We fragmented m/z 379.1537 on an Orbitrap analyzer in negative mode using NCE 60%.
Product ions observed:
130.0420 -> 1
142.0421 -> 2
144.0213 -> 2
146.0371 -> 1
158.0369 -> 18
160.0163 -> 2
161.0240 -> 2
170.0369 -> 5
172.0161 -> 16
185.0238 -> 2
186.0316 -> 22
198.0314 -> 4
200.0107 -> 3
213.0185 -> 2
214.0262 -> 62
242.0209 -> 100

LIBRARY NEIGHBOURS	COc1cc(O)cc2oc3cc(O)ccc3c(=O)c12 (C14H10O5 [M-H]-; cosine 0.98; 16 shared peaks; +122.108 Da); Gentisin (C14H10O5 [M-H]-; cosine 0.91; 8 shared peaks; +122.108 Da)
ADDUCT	[M-H]-
NEUTRAL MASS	380.1624
CANDIDATE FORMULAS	C24H25FOS (-0.1 ppm), C14H23F3N6OS (+1.0 ppm), C12H25F4N4O3P (+2.5 ppm), C23H24O5 (-3.7 ppm); 50 CHNOPSFCl formulas within 5 ppm
FORMULA	C23H24O5
CLASS	1-benzopyrans
GROUPS	phenol, benzene ring, prenyl
NAME	7-[(2E)-3,7-dimethylocta-2,6-dienoxy]-1,3-dihydroxyxanthen-9-one
SMILES	CC(C)=CCCC(C)=CCOc1ccc2oc3cc(O)cc(O)c3c(=O)c2c1
MAIN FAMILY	Hypericaceae
